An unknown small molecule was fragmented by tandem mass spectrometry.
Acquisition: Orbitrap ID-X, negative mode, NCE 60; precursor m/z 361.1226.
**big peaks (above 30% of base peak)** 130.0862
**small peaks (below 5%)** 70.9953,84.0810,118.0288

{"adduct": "[M-H]-", "neutral_mass": "362.1300", "formula": "C18H22N2O4S", "groups": "carboxylic acid, amide, methoxy, benzene ring, thiazole", "smiles": "COc1ccccc1-c1nc(CC(=O)NC(CC(C)C)C(=O)O)cs1"}
